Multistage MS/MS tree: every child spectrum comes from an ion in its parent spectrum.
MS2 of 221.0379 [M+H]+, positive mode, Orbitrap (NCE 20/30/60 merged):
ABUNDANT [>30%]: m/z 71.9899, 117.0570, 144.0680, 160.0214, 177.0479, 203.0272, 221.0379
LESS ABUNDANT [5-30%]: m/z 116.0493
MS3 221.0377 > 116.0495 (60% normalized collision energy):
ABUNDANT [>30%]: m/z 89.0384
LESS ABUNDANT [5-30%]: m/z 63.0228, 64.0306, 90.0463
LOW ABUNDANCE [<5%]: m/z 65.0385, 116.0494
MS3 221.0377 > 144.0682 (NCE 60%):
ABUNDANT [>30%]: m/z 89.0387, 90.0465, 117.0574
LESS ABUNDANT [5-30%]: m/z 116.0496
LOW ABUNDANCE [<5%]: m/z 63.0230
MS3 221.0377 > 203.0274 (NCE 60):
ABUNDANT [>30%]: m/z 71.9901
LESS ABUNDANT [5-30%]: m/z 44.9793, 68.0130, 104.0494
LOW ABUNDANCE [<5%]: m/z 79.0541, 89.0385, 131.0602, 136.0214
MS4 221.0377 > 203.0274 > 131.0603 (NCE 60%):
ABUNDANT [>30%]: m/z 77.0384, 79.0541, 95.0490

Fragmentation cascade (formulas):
C10H9N2O2S+ -(H2O)-> C10H7N2OS+
Q: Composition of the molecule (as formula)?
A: C10H8N2O2S
Q: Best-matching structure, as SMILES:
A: Nc1c(-c2ccccc2)nsc1C(=O)O
